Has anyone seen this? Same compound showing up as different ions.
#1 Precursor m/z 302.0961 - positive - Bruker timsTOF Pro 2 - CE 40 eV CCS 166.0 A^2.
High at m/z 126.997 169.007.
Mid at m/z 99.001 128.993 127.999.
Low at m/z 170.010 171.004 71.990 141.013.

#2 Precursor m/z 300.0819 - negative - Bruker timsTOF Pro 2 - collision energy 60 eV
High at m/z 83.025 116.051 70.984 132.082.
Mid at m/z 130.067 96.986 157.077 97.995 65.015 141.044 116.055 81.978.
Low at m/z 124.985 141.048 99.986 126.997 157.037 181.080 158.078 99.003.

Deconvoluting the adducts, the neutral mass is 301.0888 from 302.0961 as [M+H]+, 301.0892 from 300.0819 as [M-H]-.
- Empirical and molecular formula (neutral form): C15H15N3O2S
- Can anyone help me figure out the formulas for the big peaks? from the [M-H]- precursor, 132.082 C9H10N-; 130.067 C9H8N-; 116.051 C8H6N-; 97.995 C3H2N2S-; 96.986 C3HN2S-
- Top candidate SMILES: O=C(c1csc(NC(C)=O)n1)N1c2ccccc2CC1C
